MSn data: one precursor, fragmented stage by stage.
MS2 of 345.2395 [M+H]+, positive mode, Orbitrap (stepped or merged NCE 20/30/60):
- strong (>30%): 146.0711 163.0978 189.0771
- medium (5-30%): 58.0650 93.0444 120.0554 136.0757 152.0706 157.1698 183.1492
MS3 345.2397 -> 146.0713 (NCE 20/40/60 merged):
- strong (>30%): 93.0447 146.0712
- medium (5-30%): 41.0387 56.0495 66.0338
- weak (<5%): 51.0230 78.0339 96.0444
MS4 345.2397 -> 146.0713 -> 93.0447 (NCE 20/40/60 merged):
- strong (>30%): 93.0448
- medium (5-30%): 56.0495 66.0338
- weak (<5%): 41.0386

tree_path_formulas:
C18H29N6O+ -(C10H21N3O)-> C8H8N3+ -(C3H3N)-> C5H5N2+
Formula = C18H28N6O
Smiles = CC1(C)CC(NC(=O)NC(C)c2nnc3ccccn23)CC(C)(C)N1
